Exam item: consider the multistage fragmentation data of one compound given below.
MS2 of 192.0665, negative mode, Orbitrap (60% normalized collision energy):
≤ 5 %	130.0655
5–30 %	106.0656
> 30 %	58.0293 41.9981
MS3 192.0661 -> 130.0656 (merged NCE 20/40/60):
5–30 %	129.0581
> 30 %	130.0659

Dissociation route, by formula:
C10H10NO3- -(CH2O3)-> C9H8N-
{"adduct": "[M-H]-", "formula": "C10H11NO3", "name": "3-acetamido-4-methylbenzoic acid", "smiles": "CC(=O)Nc1cc(C(=O)O)ccc1C"}
